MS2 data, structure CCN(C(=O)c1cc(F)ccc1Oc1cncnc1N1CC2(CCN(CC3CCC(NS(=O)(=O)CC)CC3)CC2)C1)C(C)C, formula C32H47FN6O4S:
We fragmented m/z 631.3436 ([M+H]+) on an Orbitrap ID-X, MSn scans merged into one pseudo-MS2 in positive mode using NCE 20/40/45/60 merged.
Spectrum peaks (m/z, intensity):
110.0963 100
95.0854 78
67.0541 28
96.0807 24
190.0301 18
544.2406 17
341.1418 17
124.1120 17
232.0523 16
55.0542 15
93.0698 12
82.0649 12
